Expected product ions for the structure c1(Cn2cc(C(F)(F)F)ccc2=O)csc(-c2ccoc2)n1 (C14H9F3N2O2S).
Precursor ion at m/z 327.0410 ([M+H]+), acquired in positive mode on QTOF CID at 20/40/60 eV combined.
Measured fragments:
70.9953  179, 94.0290  64, 164.0170  999,
166.0139  55, 327.0416  155
CCS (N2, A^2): 166.0
